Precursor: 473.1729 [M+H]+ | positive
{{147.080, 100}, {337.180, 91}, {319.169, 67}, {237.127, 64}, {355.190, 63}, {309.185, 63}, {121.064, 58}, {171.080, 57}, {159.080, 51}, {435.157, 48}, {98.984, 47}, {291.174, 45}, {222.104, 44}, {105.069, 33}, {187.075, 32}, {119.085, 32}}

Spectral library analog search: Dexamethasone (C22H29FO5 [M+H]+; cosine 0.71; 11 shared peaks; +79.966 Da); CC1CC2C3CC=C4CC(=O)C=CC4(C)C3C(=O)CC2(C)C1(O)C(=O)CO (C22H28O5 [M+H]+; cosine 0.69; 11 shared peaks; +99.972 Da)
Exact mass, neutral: 472.1662
What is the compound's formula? C22H30FO8P
Q: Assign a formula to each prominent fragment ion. 337.180 C22H25O3+; 319.169 C22H23O2+; 147.080 C10H11O+
The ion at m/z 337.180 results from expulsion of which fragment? FH6O5P
Class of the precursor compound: Pregnane steroids
Structure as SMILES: CC1CC2C3CCC4=CC(=O)C=CC4(C)C3(F)C(O)CC2(C)C1(O)C(=O)COP(=O)(O)O
Instrument: Orbitrap ID-X
CE: stepped or merged NCE 15/20/60
